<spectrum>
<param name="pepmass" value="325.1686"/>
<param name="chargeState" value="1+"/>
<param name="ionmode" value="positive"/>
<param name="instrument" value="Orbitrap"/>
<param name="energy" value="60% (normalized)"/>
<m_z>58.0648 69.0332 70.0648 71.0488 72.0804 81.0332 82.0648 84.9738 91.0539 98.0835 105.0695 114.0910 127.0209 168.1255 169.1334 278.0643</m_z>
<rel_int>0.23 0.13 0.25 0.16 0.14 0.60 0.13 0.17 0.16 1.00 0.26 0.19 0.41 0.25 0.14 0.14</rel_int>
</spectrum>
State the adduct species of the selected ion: [M+H]+. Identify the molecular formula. C15H24N4O2S. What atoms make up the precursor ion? C15H25N4O2S+. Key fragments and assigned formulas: 168.1255 C9H16N2O+; 114.0910 C6H12NO+; 105.0695 C8H9+; 98.0835 C5H10N2+; 81.0332 C5H5O+; 71.0488 C4H7O+; 70.0648 C4H8N+; 58.0648 C3H8N+. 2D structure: CCCc1nnsc1C(=O)N1CCCN(C2CCOC2)CC1.
